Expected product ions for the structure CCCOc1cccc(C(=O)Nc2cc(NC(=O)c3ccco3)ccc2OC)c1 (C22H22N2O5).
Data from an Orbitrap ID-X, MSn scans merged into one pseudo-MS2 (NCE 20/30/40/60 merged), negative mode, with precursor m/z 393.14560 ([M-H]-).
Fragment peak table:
Ion m/z = 41.99835; 148.02776; 175.01444; 215.04578; 224.03512; 225.04299; 243.04028; 251.04575; 267.04087; 268.04866; 311.10317; 361.11847; 377.11426; 378.12174; 393.14540
norm. int. = 5; 5; 20; 15; 4; 5; 31; 8; 5; 3; 40; 5; 9; 100; 64
assignment = CNO-; -; -; C11H7N2O3-; -; -; C12H7N2O4-; -; -; -; C17H15N2O4-; C21H17N2O4-; C21H17N2O5-; C21H18N2O5-; C22H21N2O5-
